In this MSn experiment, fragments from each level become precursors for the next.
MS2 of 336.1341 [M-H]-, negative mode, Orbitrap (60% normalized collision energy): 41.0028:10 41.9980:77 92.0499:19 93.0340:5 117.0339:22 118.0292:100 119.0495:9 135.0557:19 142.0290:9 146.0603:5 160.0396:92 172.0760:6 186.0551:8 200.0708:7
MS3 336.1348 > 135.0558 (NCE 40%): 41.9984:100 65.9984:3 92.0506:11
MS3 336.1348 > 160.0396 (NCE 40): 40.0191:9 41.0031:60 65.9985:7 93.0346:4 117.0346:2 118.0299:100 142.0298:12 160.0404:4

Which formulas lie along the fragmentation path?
C19H18N3O3- -(C12H11NO2)-> C7H7N2O-
C19H18N3O3- -(C10H12N2O)-> C9H6NO2-
formula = C19H19N3O3
name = 6-methyl-N-{3-[(2-oxo-2H-chromen-4-yl)amino]propyl}nicotinamide
smiles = Cc1ccc(C(=O)NCCCNc2cc(=O)oc3ccccc23)cn1
